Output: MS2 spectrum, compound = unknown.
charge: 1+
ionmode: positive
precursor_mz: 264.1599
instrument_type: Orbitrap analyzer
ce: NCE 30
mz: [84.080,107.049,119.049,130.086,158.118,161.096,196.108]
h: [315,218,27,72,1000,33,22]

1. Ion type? [M+H]+
2. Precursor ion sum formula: C15H22NO3+
3. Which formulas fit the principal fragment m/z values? 161.096 C11H13O+, 158.118 C8H16NO2+, 130.086 C6H12NO2+, 107.049 C7H7O+, 84.080 C5H10N+
4. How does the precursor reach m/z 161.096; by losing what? C4H9NO2
5. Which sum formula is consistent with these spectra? C15H21NO3
6. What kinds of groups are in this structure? ester; tertiary amine; benzene ring
7. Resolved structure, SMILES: CCOC(=O)CN1Cc2ccccc2OC(C)(C)C1
